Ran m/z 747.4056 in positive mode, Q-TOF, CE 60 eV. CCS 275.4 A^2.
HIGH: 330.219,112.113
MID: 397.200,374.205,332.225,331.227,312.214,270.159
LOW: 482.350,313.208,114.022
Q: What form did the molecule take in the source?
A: [2M+H]+
Q: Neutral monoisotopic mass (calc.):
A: 373.2002
Q: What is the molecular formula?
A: C20H27N3O4
Q: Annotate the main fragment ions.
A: 330.219 C19H28N3O2+, 270.159 C16H20N3O+, 112.113 C7H14N+
Q: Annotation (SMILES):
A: O=C(CN1CCCCCC1)Nc1cccc(NC(=O)C2(C(=O)O)CCC2)c1
Q: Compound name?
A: 1-({3-[2-(azepan-1-yl)acetamido]phenyl}carbamoyl)cyclobutane-1-carboxylic acid
